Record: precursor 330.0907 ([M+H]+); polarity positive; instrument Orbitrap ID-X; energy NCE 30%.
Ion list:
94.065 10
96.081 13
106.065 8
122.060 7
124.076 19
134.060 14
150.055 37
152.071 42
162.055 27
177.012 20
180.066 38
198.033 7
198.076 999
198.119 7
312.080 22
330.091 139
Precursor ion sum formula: C16H16N3O3S+
What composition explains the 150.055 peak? C8H8NO2+
Anyone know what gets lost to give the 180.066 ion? C7H6N2S
Q: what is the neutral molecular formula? C16H15N3O3S
Structure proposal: n1c(C(=O)Nc2ccc3ncsc3c2)coc1C1CCOCC1
